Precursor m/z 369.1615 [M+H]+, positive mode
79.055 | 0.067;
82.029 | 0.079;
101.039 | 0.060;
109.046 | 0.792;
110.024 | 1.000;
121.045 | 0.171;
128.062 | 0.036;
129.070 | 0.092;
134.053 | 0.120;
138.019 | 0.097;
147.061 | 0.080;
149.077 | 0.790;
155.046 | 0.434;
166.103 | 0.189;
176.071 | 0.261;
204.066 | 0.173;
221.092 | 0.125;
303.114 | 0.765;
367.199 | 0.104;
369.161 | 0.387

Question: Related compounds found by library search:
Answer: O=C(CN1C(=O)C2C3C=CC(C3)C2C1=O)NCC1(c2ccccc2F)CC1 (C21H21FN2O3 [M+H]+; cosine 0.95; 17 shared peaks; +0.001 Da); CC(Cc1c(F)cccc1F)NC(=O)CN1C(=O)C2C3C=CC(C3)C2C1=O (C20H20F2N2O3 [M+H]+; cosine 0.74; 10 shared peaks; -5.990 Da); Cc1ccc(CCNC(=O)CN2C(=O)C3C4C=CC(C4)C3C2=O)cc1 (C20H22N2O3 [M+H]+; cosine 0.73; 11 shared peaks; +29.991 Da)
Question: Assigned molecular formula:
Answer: C21H21FN2O3
Question: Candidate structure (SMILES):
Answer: O=C(CN1C(=O)C2C3C=CC(C3)C2C1=O)NCC1(c2cccc(F)c2)CC1
Question: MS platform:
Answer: Bruker timsTOF Pro 2
Question: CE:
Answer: 20/40/60 eV combined
Question: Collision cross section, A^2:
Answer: 182.9
